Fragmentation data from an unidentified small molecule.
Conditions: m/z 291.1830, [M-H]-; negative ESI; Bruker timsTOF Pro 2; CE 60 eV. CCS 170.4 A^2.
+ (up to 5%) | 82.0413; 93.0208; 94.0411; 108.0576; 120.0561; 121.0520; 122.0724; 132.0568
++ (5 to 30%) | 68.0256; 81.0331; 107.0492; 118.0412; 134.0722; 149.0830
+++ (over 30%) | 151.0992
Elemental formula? C15H24N4O2. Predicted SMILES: O=C(CC1(O)CCCCC1)N1CCCCC1c1nc[nH]n1.
